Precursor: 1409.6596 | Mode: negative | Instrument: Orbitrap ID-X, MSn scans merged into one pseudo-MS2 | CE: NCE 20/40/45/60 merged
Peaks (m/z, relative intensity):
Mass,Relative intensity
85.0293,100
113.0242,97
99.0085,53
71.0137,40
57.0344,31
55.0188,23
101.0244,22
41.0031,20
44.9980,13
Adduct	[M-H]-
Neutral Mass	1410.6667
Precursor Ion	C66H105O32-
Fragments	113.0242 C5H5O3-; 99.0085 C4H3O3-; 85.0293 C4H5O2-; 71.0137 C3H3O2-; 57.0344 C3H5O-
Formula	C66H106O32
Class	Prenol lipids / Terpene glycosides
Smiles	CC1OC(OC2C(C)OC(OC3C(OC(=O)C45CCC(C)(C)CC4C4=CCC6C7(C)CCC(OC8OC(C(=O)O)C(O)C(O)C8OC8OC(CO)C(O)C(OC9OC(C)C(O)C(O)C9O)C8O)C(C)(CO)C7CCC6(C)C4(C)CC5)OC(CO)C(O)C3O)C(O)C2O)C(O)C(O)C1O
